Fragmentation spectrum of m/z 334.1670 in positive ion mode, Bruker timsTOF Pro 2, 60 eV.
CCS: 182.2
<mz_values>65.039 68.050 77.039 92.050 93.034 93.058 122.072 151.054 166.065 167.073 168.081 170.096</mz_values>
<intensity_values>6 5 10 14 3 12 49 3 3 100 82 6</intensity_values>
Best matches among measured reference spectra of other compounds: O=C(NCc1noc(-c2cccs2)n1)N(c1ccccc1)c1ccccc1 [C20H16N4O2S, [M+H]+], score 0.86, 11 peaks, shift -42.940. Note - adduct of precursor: [M+H]+. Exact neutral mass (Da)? 333.1590. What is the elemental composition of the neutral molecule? C19H19N5O. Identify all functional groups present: urea; benzene ring. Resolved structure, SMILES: n1cnn2c1C(NC(=O)N(c1ccccc1)c1ccccc1)CCC2.
